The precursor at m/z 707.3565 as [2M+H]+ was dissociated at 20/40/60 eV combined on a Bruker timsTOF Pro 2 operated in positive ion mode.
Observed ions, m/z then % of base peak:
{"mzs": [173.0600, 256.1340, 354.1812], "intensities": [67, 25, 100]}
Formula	C20H23N3O3
Precursor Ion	C40H47N6O6+
Fragments	354.1812 C20H24N3O3+, 256.1340 C16H18NO2+, 173.0600 C11H9O2+
Smiles	CCc1nc(C2CCCCN2C(=O)c2coc3ccc(CC)cc23)no1
